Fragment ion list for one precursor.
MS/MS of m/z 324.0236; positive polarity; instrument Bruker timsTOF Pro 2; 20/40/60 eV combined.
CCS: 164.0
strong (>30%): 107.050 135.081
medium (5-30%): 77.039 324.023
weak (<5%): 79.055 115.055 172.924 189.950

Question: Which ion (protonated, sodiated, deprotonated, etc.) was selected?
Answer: [M+H]+
Question: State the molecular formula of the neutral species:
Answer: C14H14BrNO3
Question: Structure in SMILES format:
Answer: CC(Cc1ccc(O)cc1)NC(=O)c1coc(Br)c1
